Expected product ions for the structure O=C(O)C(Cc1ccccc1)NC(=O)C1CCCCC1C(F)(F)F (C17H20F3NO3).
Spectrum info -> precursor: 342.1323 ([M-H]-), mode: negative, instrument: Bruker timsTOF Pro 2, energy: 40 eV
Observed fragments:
91.0554 153
103.0556 153
106.0662 141
133.0527 29
134.0610 999
146.0608 31
147.0465 387
154.0675 321
160.0751 27
164.0712 508
166.0674 59
210.0926 30
210.1293 24
228.1398 40
236.1080 70
238.1247 329
322.1270 26
342.1333 24
CCS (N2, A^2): 176.8
